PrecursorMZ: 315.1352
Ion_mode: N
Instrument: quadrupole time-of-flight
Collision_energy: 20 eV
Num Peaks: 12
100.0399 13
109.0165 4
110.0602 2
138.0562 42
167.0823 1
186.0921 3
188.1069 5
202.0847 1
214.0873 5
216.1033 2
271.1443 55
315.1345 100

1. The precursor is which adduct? [M-H]-
2. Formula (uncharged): C17H20N2O4
3. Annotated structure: Cc1ccc(CN2CC(C(=O)NC3(C(=O)O)CC3)CC2=O)cc1
